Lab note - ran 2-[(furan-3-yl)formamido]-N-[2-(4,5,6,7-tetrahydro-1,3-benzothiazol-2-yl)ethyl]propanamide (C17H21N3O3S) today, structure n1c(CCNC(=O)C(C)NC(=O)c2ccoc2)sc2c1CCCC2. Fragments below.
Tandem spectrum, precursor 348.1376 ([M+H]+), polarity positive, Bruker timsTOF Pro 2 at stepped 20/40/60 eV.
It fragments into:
strong: 95.0132 [C5H3O2+]	154.0691 [C8H12NS+]	166.0692 [C9H12NS+]	183.0959 [C9H15N2S+]	348.1375 [C17H22N3O3S+]
medium: 79.0545	138.0375 [C7H8NS+]	138.0557 [C7H8NO2+]	165.0662 [C8H9N2O2+]	168.0662 [C8H10NO3+]	193.0795 [C10H13N2S+]
weak: 113.0426	126.0390 [C6H8NS+]	153.0609 [C8H11NS+]	156.0642	185.0931
CCS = 178.8
